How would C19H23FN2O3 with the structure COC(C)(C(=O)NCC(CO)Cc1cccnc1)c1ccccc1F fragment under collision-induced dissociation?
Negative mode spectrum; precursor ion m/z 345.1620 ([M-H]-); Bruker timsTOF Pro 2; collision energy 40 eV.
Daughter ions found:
93.034;2 / 128.051;8 C9H6N- / 130.066;7 C9H8N- / 131.038;14 / 143.061;4 C9H7N2- / 144.046;64 C9H6NO- / 145.053;29 C9H7NO- / 146.025;3 / 146.061;52 C9H8NO- / 176.072;100 C10H10NO2- / 263.119;6 C17H15N2O-
CCS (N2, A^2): 192.9
